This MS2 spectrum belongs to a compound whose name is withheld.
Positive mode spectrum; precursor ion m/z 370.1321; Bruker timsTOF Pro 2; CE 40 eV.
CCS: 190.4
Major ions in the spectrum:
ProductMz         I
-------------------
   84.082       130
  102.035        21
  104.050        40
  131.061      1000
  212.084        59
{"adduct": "[M+H]+", "formula": "C20H20ClN3O2", "smiles": "N#Cc1cccc(NCC(=O)N2CCC(Oc3ccccc3Cl)CC2)c1"}
